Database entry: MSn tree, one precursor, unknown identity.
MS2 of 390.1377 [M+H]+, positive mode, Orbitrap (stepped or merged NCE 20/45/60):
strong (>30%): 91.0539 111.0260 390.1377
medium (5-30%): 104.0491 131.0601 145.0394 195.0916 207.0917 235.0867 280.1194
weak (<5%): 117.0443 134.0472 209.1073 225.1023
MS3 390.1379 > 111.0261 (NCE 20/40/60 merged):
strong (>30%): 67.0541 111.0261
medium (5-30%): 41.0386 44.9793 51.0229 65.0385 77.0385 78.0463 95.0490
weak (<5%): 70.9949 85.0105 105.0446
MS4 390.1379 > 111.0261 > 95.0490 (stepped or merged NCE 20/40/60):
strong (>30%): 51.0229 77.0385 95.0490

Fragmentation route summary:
C21H20N5OS+ -(C15H13N5O)-> C6H7S+
Which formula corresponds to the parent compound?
C21H19N5OS
Proposed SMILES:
O=C(NCCc1cccs1)c1nnn(Cc2ccccc2)c1-c1ccncc1
